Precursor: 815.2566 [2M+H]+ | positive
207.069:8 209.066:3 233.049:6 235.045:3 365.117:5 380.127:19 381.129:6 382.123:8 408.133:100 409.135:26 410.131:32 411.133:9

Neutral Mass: 407.1261
Formula: C20H18ClN7O
Fragments: 408.133 C20H19ClN7O+, 207.069 C11H12ClN2+
Smiles: CCc1c(C(=O)Nc2cccc(-c3nnnn3C)c2)cnn1-c1cccc(Cl)c1
Instrument: Bruker timsTOF Pro 2
Collision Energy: 40 eV
Ccs: 284.3
